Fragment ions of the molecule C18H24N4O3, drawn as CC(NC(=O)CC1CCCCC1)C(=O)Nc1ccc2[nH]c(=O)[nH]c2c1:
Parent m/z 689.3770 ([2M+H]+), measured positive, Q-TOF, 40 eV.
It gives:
data:
  150.068: 6  # C7H8N3O+
  168.139: 30  # C10H18NO+
  196.133: 100  # C11H18NO2+
